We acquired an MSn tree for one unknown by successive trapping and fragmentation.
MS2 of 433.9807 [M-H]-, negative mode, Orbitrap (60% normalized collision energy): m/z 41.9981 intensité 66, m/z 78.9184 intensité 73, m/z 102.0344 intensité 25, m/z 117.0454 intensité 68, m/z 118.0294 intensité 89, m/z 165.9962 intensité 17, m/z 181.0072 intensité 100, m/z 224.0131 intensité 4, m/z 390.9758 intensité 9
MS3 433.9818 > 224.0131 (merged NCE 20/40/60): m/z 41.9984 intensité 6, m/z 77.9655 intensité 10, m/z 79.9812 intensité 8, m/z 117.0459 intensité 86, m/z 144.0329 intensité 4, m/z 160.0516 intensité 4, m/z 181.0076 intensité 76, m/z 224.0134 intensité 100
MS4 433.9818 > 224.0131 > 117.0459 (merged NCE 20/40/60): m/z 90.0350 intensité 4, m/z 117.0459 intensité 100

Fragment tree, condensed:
C17H13BrN3O4S- -(C9H7BrO)-> C8H6N3O3S- -(CHNO3S)-> C7H5N2-
1. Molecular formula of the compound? C17H14BrN3O4S
2. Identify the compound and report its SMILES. c1(CC(=O)NS(=O)(=O)c2cccc(-c3nnco3)c2)ccc(Br)cc1C
